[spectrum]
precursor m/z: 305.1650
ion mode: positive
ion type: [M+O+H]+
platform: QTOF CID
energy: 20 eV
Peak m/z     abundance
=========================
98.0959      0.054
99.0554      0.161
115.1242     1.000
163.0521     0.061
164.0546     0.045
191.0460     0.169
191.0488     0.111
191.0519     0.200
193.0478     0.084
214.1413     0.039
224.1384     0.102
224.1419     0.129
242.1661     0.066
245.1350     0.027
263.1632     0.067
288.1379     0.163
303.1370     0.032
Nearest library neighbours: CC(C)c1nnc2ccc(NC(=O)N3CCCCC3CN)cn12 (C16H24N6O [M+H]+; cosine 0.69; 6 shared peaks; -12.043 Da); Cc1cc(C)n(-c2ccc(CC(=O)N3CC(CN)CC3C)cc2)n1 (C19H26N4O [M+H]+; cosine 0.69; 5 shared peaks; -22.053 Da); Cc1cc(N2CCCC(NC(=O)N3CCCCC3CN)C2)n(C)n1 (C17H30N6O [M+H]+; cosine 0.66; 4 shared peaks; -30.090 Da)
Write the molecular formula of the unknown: C12H24N4O2S
Major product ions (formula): 115.1242 C6H15N2+, 99.0554 C4H7N2O+, 98.0959 C6H12N+
Substructure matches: amide; tertiary amine; urea; thioether; piperazine
Annotation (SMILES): CSCCC(NC(N)=O)C(=O)N1CCN(C)CC1C
Chemical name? [1-(2,4-dimethylpiperazin-1-yl)-4-(methylsulfanyl)-1-oxobutan-2-yl]urea
